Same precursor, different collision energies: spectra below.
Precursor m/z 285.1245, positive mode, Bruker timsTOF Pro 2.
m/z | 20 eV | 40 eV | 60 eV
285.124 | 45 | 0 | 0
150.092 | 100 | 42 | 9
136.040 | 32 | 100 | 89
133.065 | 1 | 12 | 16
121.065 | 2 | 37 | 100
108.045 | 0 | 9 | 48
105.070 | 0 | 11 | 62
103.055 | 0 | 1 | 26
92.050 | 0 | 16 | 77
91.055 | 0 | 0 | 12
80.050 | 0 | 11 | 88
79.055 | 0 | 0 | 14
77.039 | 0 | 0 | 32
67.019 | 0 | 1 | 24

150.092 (C9H12NO+) is most intense at low collision energy but is overtaken by 121.065 (C8H9O+) at high collision energy.
{"adduct": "[M+H]+", "fragments": "150.092 C9H12NO+; 136.040 C7H6NO2+; 133.065 C9H9O+; 121.065 C8H9O+; 108.045 C6H6NO+; 105.070 C8H9+; 103.055 C8H7+; 92.050 C6H6N+", "formula": "C16H16N2O3", "smiles": "Cc1cc(=O)c(C(=O)N2CCc3ccc(O)cc3C2)c[nH]1"}
